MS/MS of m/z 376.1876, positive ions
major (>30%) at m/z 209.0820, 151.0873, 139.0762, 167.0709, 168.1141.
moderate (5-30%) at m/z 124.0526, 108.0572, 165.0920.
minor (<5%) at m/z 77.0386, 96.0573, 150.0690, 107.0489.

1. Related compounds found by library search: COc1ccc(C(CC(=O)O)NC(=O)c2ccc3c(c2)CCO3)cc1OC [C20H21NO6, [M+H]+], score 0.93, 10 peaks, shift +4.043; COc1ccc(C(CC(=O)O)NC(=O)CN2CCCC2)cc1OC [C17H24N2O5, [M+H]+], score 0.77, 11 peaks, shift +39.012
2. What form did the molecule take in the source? [M+H]+
3. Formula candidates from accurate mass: C12H25N9O3S (+0.6 ppm), C16H26FN3O6 (-0.6 ppm), C19H25N3O5 (+2.4 ppm), C18H30ClNO5 (-2.5 ppm); 66 CHNOPSFCl formulas within 10 ppm
4. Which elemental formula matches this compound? C19H25N3O5
5. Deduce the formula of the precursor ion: C19H26N3O5+
6. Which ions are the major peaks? 209.0820 C11H13O4+, 168.1141 C8H14N3O+, 167.0709 C9H11O3+, 165.0920 C10H13O2+, 151.0873 C8H11N2O+, 139.0762 C8H11O2+, 77.0386 C6H5+
7. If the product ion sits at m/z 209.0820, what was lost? C8H13N3O
8. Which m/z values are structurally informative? 77.0386 = phenyl
9. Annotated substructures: carboxylic acid; amide; methoxy; benzene ring; pyrazole
10. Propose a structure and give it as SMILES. CC(C)(C)c1cc(C(=O)NC(CC(=O)O)c2ccc(OC)c(OC)c2)[nH]n1
11. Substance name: 3-[(3-tert-butyl-1H-pyrazol-5-yl)formamido]-3-(3,4-dimethoxyphenyl)propanoic acid
12. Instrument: Bruker timsTOF Pro 2
13. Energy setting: 20/40/60 eV combined
14. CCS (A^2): 200.0
